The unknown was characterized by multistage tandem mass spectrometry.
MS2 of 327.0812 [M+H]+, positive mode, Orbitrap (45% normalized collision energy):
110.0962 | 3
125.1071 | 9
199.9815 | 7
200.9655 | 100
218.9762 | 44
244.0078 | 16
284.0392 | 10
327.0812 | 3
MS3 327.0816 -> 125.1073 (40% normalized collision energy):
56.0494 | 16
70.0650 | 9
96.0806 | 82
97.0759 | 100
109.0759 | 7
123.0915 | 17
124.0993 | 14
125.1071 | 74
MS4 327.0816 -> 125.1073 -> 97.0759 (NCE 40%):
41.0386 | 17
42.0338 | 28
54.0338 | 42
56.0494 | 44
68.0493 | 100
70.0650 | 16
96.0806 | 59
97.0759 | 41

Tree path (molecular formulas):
C13H20BrN4O+ -(C6H7BrN2O)-> C7H13N2+ -(C2H4)-> C5H9N2+
Neutral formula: C13H19BrN4O. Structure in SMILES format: C1CCN2CCN(C(=O)c3nn(C)c(C)c3Br)CC12.
